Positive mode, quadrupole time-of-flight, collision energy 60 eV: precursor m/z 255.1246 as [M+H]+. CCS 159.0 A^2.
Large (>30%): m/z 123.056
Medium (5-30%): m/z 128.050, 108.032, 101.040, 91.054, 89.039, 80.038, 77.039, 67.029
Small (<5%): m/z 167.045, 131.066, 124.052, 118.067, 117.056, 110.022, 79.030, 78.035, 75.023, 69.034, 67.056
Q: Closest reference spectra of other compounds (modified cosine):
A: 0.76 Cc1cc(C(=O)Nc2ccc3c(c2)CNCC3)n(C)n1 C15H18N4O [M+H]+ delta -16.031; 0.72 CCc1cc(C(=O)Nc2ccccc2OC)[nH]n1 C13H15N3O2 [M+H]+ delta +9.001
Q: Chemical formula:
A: C14H14N4O
Q: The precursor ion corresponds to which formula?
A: C14H15N4O+
Q: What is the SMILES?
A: CCc1cc(C(=O)Nc2ccc(CC#N)cc2)[nH]n1
